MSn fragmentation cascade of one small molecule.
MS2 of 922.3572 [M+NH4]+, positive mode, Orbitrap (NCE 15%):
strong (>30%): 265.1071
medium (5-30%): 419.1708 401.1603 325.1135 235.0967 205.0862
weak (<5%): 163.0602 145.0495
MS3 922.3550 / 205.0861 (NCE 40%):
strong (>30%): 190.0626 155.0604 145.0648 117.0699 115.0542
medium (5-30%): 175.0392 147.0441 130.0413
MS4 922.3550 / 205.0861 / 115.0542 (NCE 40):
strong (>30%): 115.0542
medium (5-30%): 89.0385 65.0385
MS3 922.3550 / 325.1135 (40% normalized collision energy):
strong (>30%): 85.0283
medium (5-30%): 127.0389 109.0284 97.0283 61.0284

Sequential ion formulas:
C40H60NO23+, minus C28H39NO13 gives C12H21O10+
1. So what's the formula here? C40H56O23
2. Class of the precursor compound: Lignan glycosides
3. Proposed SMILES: COc1cc(C2OCC3C(c4cc(OC)c(OC5OC(COC6OC(CO)C(O)C(O)C6O)C(O)C(O)C5O)c(OC)c4)OCC23)cc(OC)c1OC1OC(CO)C(O)C(O)C1O
